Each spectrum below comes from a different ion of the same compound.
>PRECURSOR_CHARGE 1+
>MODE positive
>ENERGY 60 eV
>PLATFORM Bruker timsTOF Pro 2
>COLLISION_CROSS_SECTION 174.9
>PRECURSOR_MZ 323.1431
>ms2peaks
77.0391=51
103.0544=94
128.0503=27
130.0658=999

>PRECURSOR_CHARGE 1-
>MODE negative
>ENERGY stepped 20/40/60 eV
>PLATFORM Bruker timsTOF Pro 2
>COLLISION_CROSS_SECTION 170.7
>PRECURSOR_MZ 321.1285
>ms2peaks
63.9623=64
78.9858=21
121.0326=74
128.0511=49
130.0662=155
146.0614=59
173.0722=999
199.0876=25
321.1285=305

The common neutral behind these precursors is 322.1358 from 323.1431 as [M+H]+; 322.1358 from 321.1285 as [M-H]-.
- MolecularFormula: C16H22N2O3S
- Write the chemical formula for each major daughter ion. from the [M-H]- precursor, 173.0722 C10H9N2O-; 130.0662 C9H8N-; 128.0511 C9H6N-; 121.0326 C4H9O2S-; 63.9623 O2S-
- Structure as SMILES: CC(C)(C)S(=O)(=O)CCNC(=O)Cc1c[nH]c2ccccc12
- Compound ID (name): 2-(1H-indol-3-yl)-N-[2-(2-methylpropane-2-sulfonyl)ethyl]acetamide
